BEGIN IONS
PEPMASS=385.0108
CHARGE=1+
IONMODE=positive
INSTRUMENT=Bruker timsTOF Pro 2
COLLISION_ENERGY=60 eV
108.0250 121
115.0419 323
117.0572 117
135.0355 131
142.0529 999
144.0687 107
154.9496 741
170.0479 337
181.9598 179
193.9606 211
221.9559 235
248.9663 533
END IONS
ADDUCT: [M+H]+
FORMULA: C17H10BrFN4O
NAME: 1-(3-bromophenyl)-N-(2-cyano-4-fluorophenyl)-1H-pyrazole-4-carboxamide
SMILES: N#Cc1cc(F)ccc1NC(=O)c1cnn(-c2cccc(Br)c2)c1
